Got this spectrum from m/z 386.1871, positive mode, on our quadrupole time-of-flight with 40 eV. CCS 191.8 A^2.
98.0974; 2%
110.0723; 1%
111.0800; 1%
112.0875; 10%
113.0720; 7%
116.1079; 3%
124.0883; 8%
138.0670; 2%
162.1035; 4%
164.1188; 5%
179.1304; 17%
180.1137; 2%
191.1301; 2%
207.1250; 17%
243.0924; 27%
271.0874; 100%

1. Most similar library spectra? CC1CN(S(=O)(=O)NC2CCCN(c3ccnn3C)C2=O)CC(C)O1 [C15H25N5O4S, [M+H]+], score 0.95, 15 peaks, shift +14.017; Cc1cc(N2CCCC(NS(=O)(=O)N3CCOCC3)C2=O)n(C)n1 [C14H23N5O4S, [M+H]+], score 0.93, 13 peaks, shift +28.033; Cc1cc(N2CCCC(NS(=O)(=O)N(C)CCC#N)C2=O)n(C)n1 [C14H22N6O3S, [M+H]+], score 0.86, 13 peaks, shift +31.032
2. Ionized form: [M+H]+
3. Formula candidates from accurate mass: C23H28ClNO2 (-2.7 ppm), C16H27N5O4S (+3.8 ppm), C12H29FN7O2PS (-7.0 ppm), C15H33Cl2N5S (-9.2 ppm); 75 CHNOPSFCl formulas within 10 ppm
4. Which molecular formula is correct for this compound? C16H27N5O4S
5. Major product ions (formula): 271.0874 C10H15N4O3S+, 243.0924 C9H15N4O2S+, 207.1250 C10H15N4O+, 179.1304 C9H15N4+, 112.0875 C5H10N3+
6. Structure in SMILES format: Cc1cc(N2CCCC(NS(=O)(=O)N3CC(C)OC(C)C3)C2=O)n(C)n1
7. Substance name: N-[1-(1,3-dimethyl-1H-pyrazol-5-yl)-2-oxopiperidin-3-yl]-2,6-dimethylmorpholine-4-sulfonamide
